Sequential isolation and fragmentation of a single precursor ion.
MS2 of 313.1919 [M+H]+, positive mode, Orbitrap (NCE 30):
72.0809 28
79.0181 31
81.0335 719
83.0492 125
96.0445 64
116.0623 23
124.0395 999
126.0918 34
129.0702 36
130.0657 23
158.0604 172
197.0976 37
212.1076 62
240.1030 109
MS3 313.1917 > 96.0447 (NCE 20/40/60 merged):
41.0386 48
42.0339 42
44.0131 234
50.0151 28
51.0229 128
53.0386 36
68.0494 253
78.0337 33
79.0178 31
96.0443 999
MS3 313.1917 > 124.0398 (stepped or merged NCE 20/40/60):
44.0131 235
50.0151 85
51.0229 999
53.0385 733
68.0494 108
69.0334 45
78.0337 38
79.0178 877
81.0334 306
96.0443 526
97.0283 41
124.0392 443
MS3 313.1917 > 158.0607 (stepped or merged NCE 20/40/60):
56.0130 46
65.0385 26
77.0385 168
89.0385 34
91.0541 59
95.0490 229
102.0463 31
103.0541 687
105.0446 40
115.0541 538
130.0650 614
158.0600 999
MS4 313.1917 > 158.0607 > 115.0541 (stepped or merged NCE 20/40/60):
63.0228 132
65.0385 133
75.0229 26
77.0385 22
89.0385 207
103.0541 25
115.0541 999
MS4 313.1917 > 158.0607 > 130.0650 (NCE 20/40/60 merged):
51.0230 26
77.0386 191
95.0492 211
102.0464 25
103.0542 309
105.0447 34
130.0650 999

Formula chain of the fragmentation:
C19H25N2O2+ -(C14H19NO)-> C5H6NO+
C19H25N2O2+ -(C13H19N)-> C6H6NO2+
C19H25N2O2+ -(C9H17NO)-> C10H8NO+ -(CHNO)-> C9H7+
C19H25N2O2+ -(C9H17NO)-> C10H8NO+ -(CO)-> C9H8N+
From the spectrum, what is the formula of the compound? C19H24N2O2. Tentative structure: CCN(CC)Cc1ccc(C(=O)NC2Cc3ccccc3C2)o1.
